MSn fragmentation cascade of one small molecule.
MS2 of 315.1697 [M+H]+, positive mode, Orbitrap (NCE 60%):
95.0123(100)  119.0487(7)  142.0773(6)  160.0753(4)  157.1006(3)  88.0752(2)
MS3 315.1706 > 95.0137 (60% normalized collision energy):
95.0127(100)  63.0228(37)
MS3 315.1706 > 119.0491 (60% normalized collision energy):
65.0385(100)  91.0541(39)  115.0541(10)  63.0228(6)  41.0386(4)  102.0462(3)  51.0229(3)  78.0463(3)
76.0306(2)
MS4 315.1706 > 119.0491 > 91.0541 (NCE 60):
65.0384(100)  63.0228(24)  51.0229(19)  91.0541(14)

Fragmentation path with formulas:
C18H23N2O3+ -(C13H20N2O)-> C5H3O2+
1. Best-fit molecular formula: C18H22N2O3
2. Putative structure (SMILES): Cc1ccc(C(CNC(=O)c2ccco2)N2CCOCC2)cc1
